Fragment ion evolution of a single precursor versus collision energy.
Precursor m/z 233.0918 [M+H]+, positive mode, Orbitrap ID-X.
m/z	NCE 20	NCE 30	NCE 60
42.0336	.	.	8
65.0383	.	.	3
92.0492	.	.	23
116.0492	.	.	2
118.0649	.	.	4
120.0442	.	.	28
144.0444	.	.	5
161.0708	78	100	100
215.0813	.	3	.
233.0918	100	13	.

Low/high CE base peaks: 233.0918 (C12H13N2O3+) / 161.0708 (C9H9N2O+).
fragments	161.0708 C9H9N2O+
formula	C12H12N2O3
smiles	c12ccccc1nc(C)n(C(C)C(=O)O)c2=O
name	2-(2-methyl-4-oxoquinazolin-3(4H)-yl)propanoic acid
